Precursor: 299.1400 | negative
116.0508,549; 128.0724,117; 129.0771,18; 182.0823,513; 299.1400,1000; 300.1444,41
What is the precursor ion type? [M-H]-. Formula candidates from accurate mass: C17H20N2O3 (-0.4 ppm), C10H20N8OS (-2.7 ppm), C14H21FN2O4 (-4.2 ppm); 32 CHNOPSFCl formulas within 10 ppm. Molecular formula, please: C17H20N2O3. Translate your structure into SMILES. O=C(CCn1ccc2ccccc21)NC1CCC(C(=O)O)C1. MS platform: Bruker timsTOF Pro 2. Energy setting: 20 eV. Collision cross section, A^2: 184.1.
